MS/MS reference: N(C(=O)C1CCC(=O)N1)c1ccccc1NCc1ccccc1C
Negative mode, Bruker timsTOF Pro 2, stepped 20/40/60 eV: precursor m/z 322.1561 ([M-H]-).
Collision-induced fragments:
m/z 107.0615 <5> C6H7N2-, 117.0456 <8> C7H5N2-, 133.0411 <100> C7H5N2O-, 200.0834 <66> C11H10N3O-, 322.1569 <92> C19H20N3O2-.
